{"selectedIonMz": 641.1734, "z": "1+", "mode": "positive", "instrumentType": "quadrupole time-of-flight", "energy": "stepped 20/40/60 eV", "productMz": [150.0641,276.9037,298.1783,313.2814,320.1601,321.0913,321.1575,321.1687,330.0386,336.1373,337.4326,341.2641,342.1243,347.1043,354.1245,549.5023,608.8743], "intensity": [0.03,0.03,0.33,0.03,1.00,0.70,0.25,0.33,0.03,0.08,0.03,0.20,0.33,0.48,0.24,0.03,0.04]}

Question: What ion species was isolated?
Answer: [2M+H]+
Question: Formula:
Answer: C16H12N6S
Question: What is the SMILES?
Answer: N#Cc1ccc(Sc2nnc(-c3ccncc3)n2C2CC2)nc1
Question: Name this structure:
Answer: 6-{[4-cyclopropyl-5-(pyridin-4-yl)-4H-1,2,4-triazol-3-yl]sulfanyl}pyridine-3-carbonitrile
